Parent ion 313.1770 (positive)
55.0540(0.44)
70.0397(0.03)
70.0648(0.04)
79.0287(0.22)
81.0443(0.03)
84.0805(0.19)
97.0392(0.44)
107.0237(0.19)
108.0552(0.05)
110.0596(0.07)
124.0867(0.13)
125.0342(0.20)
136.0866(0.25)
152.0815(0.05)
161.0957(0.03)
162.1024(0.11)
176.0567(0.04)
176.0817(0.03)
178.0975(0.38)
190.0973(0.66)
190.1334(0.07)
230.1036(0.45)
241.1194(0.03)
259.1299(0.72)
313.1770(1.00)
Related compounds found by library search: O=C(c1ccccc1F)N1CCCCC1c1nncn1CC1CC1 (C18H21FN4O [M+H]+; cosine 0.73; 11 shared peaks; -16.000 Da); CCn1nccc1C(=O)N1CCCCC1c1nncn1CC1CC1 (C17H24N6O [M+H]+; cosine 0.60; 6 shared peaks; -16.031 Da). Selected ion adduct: [M+H]+. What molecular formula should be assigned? C16H20N6O. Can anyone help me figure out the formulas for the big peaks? 259.1299 C12H15N6O+; 190.0973 C10H12N3O+; 55.0540 C4H7+. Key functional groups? amide, piperidine. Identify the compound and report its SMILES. O=C(c1cnccn1)N1CCCCC1c1nncn1CC1CC1. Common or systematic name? 2-{2-[4-(CYCLOPROPYLMETHYL)-4H-1,2,4-TRIAZOL-3-YL]PIPERIDINE-1-CARBONYL}PYRAZINE. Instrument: Orbitrap ID-X. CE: merged NCE 20/30/45/60.
